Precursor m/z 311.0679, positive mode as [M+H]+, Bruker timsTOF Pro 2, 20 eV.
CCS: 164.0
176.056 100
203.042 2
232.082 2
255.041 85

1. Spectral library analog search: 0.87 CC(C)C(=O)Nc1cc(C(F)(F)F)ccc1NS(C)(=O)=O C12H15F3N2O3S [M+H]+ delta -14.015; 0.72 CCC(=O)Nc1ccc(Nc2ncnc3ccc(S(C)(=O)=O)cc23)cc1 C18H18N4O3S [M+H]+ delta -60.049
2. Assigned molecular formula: C11H13F3N2O3S
3. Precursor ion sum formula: C11H14F3N2O3S+
4. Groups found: amide; aniline nitrogen; sulfonamide; benzene ring; trifluoromethyl
5. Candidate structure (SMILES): CCC(=O)Nc1cc(C(F)(F)F)ccc1NS(C)(=O)=O
